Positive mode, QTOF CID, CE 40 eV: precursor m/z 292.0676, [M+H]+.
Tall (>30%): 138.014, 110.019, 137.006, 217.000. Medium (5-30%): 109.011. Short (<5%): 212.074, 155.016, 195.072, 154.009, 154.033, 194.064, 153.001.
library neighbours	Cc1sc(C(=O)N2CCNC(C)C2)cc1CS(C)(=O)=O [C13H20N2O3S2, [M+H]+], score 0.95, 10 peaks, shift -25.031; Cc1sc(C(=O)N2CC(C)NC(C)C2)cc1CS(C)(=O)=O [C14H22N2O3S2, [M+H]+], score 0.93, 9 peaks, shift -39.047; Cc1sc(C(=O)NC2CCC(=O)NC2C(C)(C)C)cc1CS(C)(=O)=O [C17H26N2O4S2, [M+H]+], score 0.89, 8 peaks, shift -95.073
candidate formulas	C11H17NO4S2 (+1.5 ppm), C6H9F4N5O4 (+4.3 ppm), C12H10FN5OS (+4.5 ppm), C16H15Cl2N (+7.5 ppm); 48 CHNOPSFCl formulas within 10 ppm
formula	C11H17NO4S2
rdbe	4
groups	amide, sulfone, alcohol, thiophene
smiles	Cc1sc(C(=O)NCC(C)O)cc1CS(C)(=O)=O
